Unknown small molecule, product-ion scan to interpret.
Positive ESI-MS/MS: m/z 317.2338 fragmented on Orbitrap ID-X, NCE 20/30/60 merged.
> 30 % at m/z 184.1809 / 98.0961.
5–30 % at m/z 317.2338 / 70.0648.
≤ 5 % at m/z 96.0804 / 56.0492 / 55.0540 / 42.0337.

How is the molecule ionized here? [M+H]+. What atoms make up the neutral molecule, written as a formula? C18H28N4O. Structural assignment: CN1CCCC(N2CCN(C(=O)NCc3ccccc3)CC2)C1.
